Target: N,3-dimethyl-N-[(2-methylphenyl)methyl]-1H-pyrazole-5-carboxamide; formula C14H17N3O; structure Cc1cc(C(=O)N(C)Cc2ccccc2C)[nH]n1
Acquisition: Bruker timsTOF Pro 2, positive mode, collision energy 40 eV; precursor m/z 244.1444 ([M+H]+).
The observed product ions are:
{"mz": [105.070, 77.039, 79.054, 103.055, 109.040], "RelativeIntensity": [100, 16, 15, 11, 2], "assignment": ["C8H9+", "C6H5+", "C6H7+", "C8H7+", "C5H5N2O+"]}
Ion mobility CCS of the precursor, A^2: 154.4
